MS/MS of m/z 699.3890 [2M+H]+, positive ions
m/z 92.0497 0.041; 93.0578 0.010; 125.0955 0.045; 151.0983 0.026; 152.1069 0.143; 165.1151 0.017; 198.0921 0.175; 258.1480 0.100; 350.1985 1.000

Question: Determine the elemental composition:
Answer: C20H23N5O
Question: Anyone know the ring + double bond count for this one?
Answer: 12
Question: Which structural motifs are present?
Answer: tertiary amine; benzene ring; pyridine
Question: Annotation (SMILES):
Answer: CCc1nnc2n1CCN(Cc1ccc(OCc3ccccn3)cc1)C2
Question: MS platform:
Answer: Bruker timsTOF Pro 2
Question: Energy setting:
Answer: 60 eV
Question: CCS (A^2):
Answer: 265.0
